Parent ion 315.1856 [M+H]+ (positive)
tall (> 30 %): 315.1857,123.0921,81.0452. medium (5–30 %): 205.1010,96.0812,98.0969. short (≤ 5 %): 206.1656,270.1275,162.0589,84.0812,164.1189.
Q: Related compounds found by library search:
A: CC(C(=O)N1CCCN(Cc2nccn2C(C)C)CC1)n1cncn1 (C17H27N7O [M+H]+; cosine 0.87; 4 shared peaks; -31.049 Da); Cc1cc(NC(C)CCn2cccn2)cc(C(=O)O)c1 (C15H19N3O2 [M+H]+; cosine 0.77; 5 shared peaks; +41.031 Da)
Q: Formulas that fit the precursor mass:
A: C11H27FN4O3S (-1.5 ppm), C14H26N4O2S (+2.2 ppm), C21H27Cl (-5.7 ppm), C9H24F2N8S (-9.4 ppm), C18H28ClFO (-9.4 ppm); 23 CHNOPSFCl formulas within 10 ppm
Q: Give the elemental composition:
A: C14H26N4O2S
Q: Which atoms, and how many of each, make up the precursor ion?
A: C14H27N4O2S+
Q: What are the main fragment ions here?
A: 205.1010 C8H17N2O2S+; 123.0921 C7H11N2+; 98.0969 C6H12N+; 96.0812 C6H10N+; 81.0452 C4H5N2+
Q: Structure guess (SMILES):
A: CC(C)n1ccnc1CN1CCCC(S(=O)(=O)N(C)C)C1
Q: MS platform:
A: Bruker timsTOF Pro 2
Q: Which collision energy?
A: stepped 20/40/60 eV
Q: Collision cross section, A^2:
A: 171.6
